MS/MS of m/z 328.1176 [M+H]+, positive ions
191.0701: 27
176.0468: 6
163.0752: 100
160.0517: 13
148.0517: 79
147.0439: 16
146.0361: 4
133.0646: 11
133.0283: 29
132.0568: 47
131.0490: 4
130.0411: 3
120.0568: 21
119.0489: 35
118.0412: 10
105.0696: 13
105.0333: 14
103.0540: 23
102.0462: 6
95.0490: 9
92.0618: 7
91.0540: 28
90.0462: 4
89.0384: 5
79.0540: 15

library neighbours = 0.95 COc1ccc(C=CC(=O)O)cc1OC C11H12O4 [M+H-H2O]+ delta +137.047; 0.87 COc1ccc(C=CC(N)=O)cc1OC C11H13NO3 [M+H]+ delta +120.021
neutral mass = 327.1107
candidate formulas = C16H19F2NO2S (-0.4 ppm), C18H17NO5 (-1.1 ppm), C10H19ClFN5O4 (-1.9 ppm), C13H17F4NO4 (+2.9 ppm), C19H18FNOS (+3.1 ppm); 26 CHNOPSFCl formulas within 5 ppm
formula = C18H17NO5
precursor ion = C18H18NO5+
rdbe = 11
class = Cinnamic acid amides
groups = carboxylic acid, amide, methoxy, benzene ring
smiles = OC(=O)c1ccccc1NC(=O)C=Cc1ccc(OC)c(OC)c1
name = tranilast
instrument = Orbitrap ID-X
collision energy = NCE 60%
